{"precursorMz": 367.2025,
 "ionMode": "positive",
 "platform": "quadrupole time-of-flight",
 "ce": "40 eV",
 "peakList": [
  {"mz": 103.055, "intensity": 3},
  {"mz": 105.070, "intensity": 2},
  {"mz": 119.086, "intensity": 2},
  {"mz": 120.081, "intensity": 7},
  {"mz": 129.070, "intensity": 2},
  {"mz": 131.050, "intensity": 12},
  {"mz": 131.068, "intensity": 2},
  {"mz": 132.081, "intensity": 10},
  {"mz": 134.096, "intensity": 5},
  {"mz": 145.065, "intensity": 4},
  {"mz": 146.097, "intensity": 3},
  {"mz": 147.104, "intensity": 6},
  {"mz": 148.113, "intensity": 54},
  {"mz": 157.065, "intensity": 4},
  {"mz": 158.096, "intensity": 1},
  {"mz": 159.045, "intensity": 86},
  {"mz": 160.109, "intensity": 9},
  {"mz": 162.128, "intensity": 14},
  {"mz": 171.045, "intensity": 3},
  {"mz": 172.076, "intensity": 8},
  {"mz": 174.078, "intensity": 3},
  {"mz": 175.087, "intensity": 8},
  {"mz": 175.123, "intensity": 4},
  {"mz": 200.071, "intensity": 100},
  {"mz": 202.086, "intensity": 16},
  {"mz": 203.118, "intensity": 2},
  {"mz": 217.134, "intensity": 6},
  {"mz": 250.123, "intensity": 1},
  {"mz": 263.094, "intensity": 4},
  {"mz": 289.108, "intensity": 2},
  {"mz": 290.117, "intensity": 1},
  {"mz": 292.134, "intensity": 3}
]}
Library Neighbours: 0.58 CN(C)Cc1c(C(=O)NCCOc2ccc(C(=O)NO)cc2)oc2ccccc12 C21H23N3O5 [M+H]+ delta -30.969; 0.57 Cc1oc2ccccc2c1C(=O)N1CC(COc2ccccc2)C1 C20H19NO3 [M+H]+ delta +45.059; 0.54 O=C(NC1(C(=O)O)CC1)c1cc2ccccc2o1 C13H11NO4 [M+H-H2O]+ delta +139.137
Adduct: [M+H]+
Formula: C22H26N2O3
Smiles: CCN(CCNC(=O)c1oc2ccccc2c1COC)c1cccc(C)c1
